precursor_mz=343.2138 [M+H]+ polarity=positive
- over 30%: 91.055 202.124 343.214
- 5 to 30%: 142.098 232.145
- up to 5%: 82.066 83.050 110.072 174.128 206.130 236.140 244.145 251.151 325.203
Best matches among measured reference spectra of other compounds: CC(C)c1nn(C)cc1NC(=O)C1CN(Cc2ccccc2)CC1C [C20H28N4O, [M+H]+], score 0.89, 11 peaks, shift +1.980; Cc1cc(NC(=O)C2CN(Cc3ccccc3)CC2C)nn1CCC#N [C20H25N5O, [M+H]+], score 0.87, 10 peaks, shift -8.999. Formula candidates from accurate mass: C19H26N4O2 (+2.8 ppm), C14H27ClN8 (+5.3 ppm), C18H30O6 (+6.7 ppm); 33 CHNOPSFCl formulas within 10 ppm. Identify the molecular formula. C19H26N4O2. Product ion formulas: 325.203 C19H25N4O+, 202.124 C13H16NO+, 142.098 C6H12N3O+, 91.055 C7H7+. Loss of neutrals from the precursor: H2O (water) to 325.203. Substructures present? amide, methoxy, tertiary amine, benzene ring, pyrrolidine, pyrazole. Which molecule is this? (3S,4S)-1-benzyl-N-[1-(2-methoxyethyl)-1H-pyrazol-3-yl]-4-methylpyrrolidine-3-carboxamide. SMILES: COCCn1ccc(NC(=O)C2CN(Cc3ccccc3)CC2C)n1. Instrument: Bruker timsTOF Pro 2. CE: 20/40/60 eV combined. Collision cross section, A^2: 186.3.
